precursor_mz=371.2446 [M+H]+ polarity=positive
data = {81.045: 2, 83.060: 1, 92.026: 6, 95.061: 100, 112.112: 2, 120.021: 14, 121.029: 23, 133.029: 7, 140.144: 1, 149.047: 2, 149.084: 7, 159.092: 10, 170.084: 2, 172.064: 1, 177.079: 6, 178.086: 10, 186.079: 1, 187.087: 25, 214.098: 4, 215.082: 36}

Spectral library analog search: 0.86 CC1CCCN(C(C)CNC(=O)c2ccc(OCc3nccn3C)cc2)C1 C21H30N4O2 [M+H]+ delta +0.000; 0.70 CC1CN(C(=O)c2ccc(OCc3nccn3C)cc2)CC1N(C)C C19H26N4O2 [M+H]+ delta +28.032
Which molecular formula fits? C21H30N4O2
Which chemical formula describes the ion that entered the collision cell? C21H31N4O2+
Proposed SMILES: CC1CCCCN1CCCNC(=O)c1ccc(OCc2nccn2C)cc1
Instrument: Bruker timsTOF Pro 2
Which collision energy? 60 eV
CCS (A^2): 199.5
